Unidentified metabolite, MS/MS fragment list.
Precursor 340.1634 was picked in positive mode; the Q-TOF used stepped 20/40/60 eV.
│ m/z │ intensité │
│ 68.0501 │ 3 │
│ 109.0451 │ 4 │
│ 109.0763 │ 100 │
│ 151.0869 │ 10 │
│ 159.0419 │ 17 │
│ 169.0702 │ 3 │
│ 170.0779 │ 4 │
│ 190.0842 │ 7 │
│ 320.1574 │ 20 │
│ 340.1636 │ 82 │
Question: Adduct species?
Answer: [M+H]+
Question: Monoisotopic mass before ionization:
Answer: 339.1558
Question: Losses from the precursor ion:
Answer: FH (hydrogen fluoride) to 320.1574
Question: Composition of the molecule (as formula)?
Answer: C17H20F3N3O
Question: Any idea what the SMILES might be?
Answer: Cc1n[nH]c(C)c1CCC(=O)N(C)Cc1ccc(C(F)(F)F)cc1
